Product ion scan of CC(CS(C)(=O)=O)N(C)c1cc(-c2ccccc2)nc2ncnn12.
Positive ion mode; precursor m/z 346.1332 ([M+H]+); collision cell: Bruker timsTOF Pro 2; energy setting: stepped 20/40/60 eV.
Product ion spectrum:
346.1338 (100)[C16H20N5O2S+] 226.1091 (48)[C12H12N5+] 171.0669 (23)[C9H7N4+] 224.0933 (22)[C12H10N5+] 184.0832 (19) 225.1005 (15) 266.1400 (7)[C15H16N5+] 170.0723 (6) 122.0716 (5) 197.0816 (5)[C11H9N4+] 198.0898 (5) 137.0950 (5)
CCS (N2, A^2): 178.0
